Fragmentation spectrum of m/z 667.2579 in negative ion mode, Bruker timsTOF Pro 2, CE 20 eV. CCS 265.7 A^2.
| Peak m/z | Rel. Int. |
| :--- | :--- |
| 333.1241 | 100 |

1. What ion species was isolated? [2M-H]-
2. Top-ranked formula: C20H18N2O3
